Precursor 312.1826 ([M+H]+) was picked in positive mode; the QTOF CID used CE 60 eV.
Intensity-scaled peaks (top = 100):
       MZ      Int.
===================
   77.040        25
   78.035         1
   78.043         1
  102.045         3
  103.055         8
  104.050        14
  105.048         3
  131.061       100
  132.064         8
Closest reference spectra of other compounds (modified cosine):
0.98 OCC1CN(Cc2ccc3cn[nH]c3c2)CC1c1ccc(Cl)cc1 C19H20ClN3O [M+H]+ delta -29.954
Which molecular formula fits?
C17H21N5O
Annotated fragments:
131.061 C8H7N2+; 104.050 C7H6N+; 77.040 C6H5+
Are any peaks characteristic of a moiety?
77.040 = phenyl
Proposed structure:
OC1CC(Cn2cccn2)CC1NCc1cccc2cn[nH]c12
Name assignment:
rac-(1R,2R)-2-{[(1H-indazol-7-yl)methyl]amino}-4-[(1H-pyrazol-1-yl)methyl]cyclopentan-1-ol
